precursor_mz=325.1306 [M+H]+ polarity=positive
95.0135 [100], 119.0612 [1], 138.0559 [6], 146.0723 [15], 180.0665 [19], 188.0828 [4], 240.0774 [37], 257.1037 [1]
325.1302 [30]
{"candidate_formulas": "C9H20F4N4O2S (-3.0 ppm), C17H16N4O3 (+3.3 ppm), C15H18F2N4S (+4.0 ppm), C12H22FN2O5P (-5.3 ppm), C7H17ClF4N8 (+10.0 ppm); 48 CHNOPSFCl formulas within 10 ppm", "formula": "C17H16N4O3", "fragments": "240.0774 C13H10N3O2+, 188.0828 C10H10N3O+, 180.0665 C9H10NO3+, 146.0723 C8H8N3+, 138.0559 C7H8NO2+, 95.0135 C5H3O2+", "smiles": "O=C(c1ccco1)N1CCOCC1c1ncnn1-c1ccccc1", "instrument": "Bruker timsTOF Pro 2", "collision_energy": "20/40/60 eV combined", "ccs": "170.5"}
